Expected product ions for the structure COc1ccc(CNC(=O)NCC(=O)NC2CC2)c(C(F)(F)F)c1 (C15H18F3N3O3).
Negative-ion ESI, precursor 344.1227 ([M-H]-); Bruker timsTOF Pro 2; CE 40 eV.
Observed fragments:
INTENSE (30-100%): 113.072 [C5H9N2O-]	111.058	113.075
MODERATE (5-30%): 139.052	95.062	139.050
CCS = 179.8
